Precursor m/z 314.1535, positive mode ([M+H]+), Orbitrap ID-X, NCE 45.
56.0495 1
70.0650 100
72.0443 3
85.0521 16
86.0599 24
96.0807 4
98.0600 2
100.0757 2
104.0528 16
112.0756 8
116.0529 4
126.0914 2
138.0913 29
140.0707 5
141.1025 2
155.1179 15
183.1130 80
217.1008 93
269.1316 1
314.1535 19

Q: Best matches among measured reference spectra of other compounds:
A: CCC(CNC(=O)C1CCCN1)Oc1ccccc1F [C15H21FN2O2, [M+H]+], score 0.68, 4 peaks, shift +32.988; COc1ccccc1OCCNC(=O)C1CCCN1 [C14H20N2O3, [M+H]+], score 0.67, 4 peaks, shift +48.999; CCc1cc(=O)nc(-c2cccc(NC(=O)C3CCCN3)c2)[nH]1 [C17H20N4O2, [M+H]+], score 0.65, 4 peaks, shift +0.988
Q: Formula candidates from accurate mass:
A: C12H17F2N7O (-0.1 ppm), C14H23N3O3S (+0.7 ppm), C22H19NO (-1.4 ppm), C14H21ClFN5 (-2.3 ppm), C11H21F2N3O5 (+4.1 ppm); 16 CHNOPSFCl formulas within 5 ppm
Q: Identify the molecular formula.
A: C14H23N3O3S
Q: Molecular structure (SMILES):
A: O=C1NCCCC1N1CCOC(C(=O)N2CCSCC2)C1
